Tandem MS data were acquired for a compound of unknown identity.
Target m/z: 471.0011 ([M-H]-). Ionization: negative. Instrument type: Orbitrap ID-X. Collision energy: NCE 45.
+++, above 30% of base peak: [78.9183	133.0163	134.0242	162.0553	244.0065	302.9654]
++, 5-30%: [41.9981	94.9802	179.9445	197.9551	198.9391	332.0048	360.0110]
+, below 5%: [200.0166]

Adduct [M-H]- -> M = 471.0011 + 1.0073 = 472.0084 Da
The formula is C21H17BrN2O4S (-1.8 ppm, RDBE 14).
Diagnostic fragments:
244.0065 C12H6NO3S-, loss of C9H10BrNO
197.9551 C7H5BrNO-, loss of C14H11NO3S
162.0553 C9H8NO2-, loss of C12H8BrNO2S
78.9183 Br-, loss of C21H16N2O4S; bromide
41.9981 CNO-, loss of C20H16BrNO3S; cyanate
Fragment-to-structure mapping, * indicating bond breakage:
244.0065 *N=Cc1ccc(OC(=O)c2cccs2)c(O*)c1
197.9551 *NC(=O)c1ccc(Br)cc1
162.0553 *N=Cc1ccc(O*)c(OCC)c1
With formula C21H17BrN2O4S, the structure that explains the spectrum is CCOc1cc(C=NNC(=O)c2ccc(Br)cc2)ccc1OC(=O)c1cccs1.
